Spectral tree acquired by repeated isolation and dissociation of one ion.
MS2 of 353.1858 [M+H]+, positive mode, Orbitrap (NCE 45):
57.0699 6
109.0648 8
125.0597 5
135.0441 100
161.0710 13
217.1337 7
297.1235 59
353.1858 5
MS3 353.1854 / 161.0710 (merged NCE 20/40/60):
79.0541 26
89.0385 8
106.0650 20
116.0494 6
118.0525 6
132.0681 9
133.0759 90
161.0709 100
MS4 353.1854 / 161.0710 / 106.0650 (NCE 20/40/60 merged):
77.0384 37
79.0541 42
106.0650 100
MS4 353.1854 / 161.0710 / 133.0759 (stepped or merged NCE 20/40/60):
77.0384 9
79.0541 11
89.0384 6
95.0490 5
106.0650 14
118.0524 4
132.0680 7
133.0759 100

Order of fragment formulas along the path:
C21H25N2O3+, minus C12H16O2 gives C9H9N2O+, minus C2HNO gives C7H8N+
C21H25N2O3+, minus C12H16O2 gives C9H9N2O+, minus CO gives C8H9N2+
1. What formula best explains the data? C21H24N2O3
2. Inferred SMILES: COc1cccc(C(=O)Nc2ccc3c(c2)CCC(=O)N3CC(C)C)c1
